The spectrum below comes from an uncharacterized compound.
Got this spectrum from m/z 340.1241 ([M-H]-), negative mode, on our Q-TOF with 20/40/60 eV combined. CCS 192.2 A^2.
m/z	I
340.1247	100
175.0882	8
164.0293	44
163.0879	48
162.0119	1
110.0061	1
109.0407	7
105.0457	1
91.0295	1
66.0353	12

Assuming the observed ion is [M-H]-, M is 340.1241 + 1.0073 = 341.1314 Da.
10 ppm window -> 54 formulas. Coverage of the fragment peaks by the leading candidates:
C17H19N5OS +1.0 ppm, 100%
C16H21ClFN3O2 +2.2 ppm, 100%
C14H17F2N5O3 +4.2 ppm, 100%
C17H16FN5O2 +7.5 ppm, 100%
Tie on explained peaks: C17H19N5OS vs C14H17F2N5O3. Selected C17H19N5OS at +1.0 ppm, RDBE 11.
Candidate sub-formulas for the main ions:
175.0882 C10H11N2O-, loss of C7H7N3S
164.0293 C7H6N3S-, loss of C10H12N2O
163.0879 C9H11N2O-, loss of C8H7N3S
109.0407 C5H5N2O-, loss of C12H13N3S
66.0353 C4H4N-, loss of C13H14N4OS
Fragment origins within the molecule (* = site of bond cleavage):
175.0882 *CCC(CC*)NC(=O)c1ccc[nH]1
164.0293 *N(*)c1ncnc2sc(C)cc12
109.0407 *NC(=O)c1ccc[nH]1
66.0353 *c1ccc[nH]1
We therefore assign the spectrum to Cc1cc2c(N3CCC(NC(=O)c4ccc[nH]4)CC3)ncnc2s1, a compound of formula C17H19N5OS.
